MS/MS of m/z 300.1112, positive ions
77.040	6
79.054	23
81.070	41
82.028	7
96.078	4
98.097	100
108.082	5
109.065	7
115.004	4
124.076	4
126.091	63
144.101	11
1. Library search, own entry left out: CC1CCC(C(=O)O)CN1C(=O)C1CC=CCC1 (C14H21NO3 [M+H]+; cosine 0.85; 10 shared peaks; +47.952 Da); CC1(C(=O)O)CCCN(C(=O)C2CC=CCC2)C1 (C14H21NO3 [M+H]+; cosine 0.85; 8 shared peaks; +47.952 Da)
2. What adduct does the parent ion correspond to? [M+H]+
3. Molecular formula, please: C13H18ClN3O3
4. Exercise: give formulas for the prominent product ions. 144.101 C7H14NO2+, 126.091 C7H12NO+, 98.097 C6H12N+, 81.070 C6H9+, 79.054 C6H7+
5. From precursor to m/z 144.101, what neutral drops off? C6H5ClN2O
6. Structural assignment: C1CC(C)N(C(=O)CCn2cc(Cl)cn2)CC1C(=O)O
7. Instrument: Bruker timsTOF Pro 2
8. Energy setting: 60 eV
9. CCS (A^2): 169.8
